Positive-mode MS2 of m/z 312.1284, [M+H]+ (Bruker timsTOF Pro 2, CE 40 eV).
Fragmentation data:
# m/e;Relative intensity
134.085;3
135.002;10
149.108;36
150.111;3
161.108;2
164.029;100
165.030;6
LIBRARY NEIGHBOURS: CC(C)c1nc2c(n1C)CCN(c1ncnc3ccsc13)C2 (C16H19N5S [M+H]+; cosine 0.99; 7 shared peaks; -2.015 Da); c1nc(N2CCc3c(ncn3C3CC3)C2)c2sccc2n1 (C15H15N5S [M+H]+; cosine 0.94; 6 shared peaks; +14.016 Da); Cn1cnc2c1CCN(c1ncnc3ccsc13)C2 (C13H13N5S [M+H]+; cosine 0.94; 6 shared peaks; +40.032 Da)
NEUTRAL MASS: 311.1205
FORMULA: C16H17N5S
FRAGMENTS: 164.029 C7H6N3S+; 149.108 C9H13N2+; 135.002 C6H3N2S+
RDBE: 11
GROUPS: thiophene, imidazole, pyrimidine
SMILES: C1CC1c1nc2c(n1C)CCN(c1ncnc3ccsc13)C2
